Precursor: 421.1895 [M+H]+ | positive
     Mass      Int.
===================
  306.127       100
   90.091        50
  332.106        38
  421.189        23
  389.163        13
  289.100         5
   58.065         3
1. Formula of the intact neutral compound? C20H28N4O4S
2. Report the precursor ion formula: C20H29N4O4S+
3. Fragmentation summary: 389.163 C19H25N4O3S+, 332.106 C16H18N3O3S+, 306.127 C15H20N3O2S+, 289.100 C15H17N2O2S+, 90.091 C4H12NO+, 58.065 C3H8N+
4. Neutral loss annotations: CH4O (methanol) to 389.163
5. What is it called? 1-(3-METHOXYPROPYL)-3-[1-(4-METHYL-1,1-DIOXIDO-5-PHENYL-3-ISOTHIAZOLYL)-4-PIPERIDINYL]UREA
6. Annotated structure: COCCCNC(=O)NC1CCN(C2=NS(=O)(=O)C(c3ccccc3)=C2C)CC1
7. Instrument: Orbitrap ID-X
8. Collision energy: NCE 20%
